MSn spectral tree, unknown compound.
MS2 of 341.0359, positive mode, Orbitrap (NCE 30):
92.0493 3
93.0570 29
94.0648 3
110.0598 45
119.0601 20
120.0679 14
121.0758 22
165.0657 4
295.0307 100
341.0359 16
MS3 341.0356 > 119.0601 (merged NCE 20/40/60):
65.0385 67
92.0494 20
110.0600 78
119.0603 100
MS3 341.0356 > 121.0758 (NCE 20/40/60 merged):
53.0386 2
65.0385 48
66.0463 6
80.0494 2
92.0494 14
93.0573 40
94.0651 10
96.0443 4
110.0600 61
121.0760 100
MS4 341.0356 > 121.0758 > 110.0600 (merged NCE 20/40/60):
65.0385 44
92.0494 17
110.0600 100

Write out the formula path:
C14H14ClN2O4S+ -(C7H7ClO4S)-> C7H7N2+
C14H14ClN2O4S+ -(C7H5ClO4S)-> C7H9N2+
Adduct	[M+H]+
Formula	C14H13ClN2O4S
Smiles	O=C(O)CN(Cc1ccccn1)S(=O)(=O)c1cccc(Cl)c1
